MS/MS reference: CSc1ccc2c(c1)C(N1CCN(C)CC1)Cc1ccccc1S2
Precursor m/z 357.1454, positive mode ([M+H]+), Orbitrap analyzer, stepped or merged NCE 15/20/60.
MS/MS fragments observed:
101.107 6 C5H13N2+
165.070 4
178.078 3
198.050 10 C13H10S+
209.042 13 C14H9S+
210.050 63 C14H10S+
224.066 8 C15H12S+
242.022 20 C14H10S2+
257.045 100 C15H13S2+
357.145 9 C20H25N2S2+
